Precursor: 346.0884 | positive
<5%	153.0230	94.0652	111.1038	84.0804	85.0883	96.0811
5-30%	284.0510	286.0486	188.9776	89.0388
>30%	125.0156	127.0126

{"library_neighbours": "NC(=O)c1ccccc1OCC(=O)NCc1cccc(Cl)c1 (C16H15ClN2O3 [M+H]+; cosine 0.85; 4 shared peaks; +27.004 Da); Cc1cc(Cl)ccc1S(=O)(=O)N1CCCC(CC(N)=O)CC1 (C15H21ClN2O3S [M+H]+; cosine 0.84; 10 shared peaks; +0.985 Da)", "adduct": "[M+H]+", "neutral_mass": "345.0802", "formula": "C15H20ClNO4S", "fragments": "284.0510 C13H15ClNO2S+; 188.9776 C7H6ClO2S+; 125.0156 C7H6Cl+; 89.0388 C7H5+", "smiles": "Cc1ccc(Cl)cc1S(=O)(=O)N1CCCC(CCC(=O)O)C1", "instrument": "Bruker timsTOF Pro 2", "collision_energy": "40 eV", "ccs": "169.3"}
